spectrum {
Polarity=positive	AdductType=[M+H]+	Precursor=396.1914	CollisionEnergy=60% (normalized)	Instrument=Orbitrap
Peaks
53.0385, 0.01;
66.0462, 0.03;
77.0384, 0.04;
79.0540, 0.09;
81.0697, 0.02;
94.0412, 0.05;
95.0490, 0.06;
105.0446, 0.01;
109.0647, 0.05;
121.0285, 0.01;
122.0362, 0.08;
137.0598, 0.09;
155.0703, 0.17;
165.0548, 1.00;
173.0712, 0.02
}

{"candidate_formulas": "C14H29N5O6S (+0.7 ppm), C22H25N3O4 (-1.0 ppm), C12H29ClF3N7S (-1.1 ppm), C10H28F2N7O5P (-4.1 ppm), C11H28ClF2N7O4 (-4.6 ppm); 42 CHNOPSFCl formulas within 5 ppm", "formula": "C22H25N3O4", "fragments": "165.0548 C9H9O3+; 137.0598 C8H9O2+; 122.0362 C7H6O2+; 109.0647 C7H9O+; 95.0490 C6H7O+; 94.0412 C6H6O+; 79.0540 C6H7+; 77.0384 C6H5+", "class": "Organoheterocyclic compounds > Diazinanes > Piperazines", "name": "vesnarinone", "smiles": "COc1ccc(C(=O)N2CCN(c3ccc4c(c3)CCC(=O)N4)CC2)cc1OC"}
